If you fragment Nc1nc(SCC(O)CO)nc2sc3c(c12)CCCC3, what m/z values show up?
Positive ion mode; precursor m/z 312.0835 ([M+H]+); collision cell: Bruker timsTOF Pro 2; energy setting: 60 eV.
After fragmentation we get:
        Product m/z  Relative intensity          Annotation
            238.046                0.14         C10H12N3S2+
            221.021                0.48          C10H9N2S2+
            204.059                0.48          C10H10N3S+
            189.048                0.16           C10H9N2S+
            179.065                0.24
            177.049                1.00
            163.034                0.54
            156.068                0.23
            155.061                0.20
            151.036                0.28
            150.038                0.85
            143.061                0.39
            137.016                0.16
            122.006                0.15
            117.058                0.13
            116.051                0.19
CCS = 169.8
